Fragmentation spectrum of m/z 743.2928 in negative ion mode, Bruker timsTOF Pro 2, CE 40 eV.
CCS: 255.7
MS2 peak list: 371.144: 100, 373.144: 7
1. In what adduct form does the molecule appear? [2M-H]-
2. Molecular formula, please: C20H24N2O3S
3. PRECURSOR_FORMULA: C40H47N4O6S2-
4. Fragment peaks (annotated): 371.144 C20H23N2O3S-
